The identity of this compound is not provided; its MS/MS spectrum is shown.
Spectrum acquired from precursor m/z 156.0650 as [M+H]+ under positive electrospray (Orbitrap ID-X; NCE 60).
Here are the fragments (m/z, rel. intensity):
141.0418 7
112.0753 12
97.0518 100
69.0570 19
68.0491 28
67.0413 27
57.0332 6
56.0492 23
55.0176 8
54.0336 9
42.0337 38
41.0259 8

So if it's [M+H]+, the molecule itself is 156.0650 - 1.0073 = 155.0577 Da.
Got 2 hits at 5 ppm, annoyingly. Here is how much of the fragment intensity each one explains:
C5H11F2NS -2.0 ppm, 33%
C7H9NO3 -3.4 ppm, 100%
In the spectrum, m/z 97.0518 is attributed to C5H7NO+ from C7H9NO3, which C5H11F2NS cannot reproduce.
Top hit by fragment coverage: C7H9NO3 [-3.4 ppm, RDBE 4]
Fragments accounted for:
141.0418 C6H7NO3+, loss of a methyl radical (CH3)
112.0753 C6H10NO+, loss of carbon dioxide (CO2)
97.0518 C5H7NO+, loss of C2H3O2
69.0570 C4H7N+, loss of C3H3O3
68.0491 C4H6N+, loss of C3H4O3
67.0413 C4H5N+, loss of C3H5O3
56.0492 C3H6N+, loss of C4H4O3
54.0336 C3H4N+, loss of C4H6O3
Proposed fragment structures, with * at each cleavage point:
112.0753 *c1oc(CC)nc1C
Best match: CCc1nc(C)c(C(=O)O)o1 [C7H9NO3]
